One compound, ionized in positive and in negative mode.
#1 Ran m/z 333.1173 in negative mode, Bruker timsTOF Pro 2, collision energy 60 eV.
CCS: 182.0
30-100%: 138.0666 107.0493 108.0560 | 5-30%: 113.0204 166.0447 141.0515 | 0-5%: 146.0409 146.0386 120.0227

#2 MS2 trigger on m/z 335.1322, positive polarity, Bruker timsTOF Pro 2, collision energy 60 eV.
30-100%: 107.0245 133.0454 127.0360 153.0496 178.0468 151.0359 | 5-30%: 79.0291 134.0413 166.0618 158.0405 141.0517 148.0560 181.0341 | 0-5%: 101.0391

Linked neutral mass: 334.1246 from 333.1173 as [M-H]-; 334.1249 from 335.1322 as [M+H]+
Formula	C16H16F2N4O2
Fragments	from the [M+H]+ precursor, 178.0468 C10H6F2N+, 153.0496 C9H7F2+, 151.0359 C9H5F2+, 127.0360 C7H5F2+, 107.0245 C5H3N2O+
Smiles	COCc1cc(NC(=O)N2CCc3c(F)cc(F)cc3C2)ncn1
